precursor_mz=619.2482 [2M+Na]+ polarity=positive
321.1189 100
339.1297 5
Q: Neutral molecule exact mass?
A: 298.1293
Q: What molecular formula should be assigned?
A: C15H17F3N2O
Q: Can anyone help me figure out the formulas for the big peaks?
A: 321.1189 C15H17F3N2NaO+
Q: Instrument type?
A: Bruker timsTOF Pro 2
Q: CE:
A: 20 eV
Q: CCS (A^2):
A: 254.4
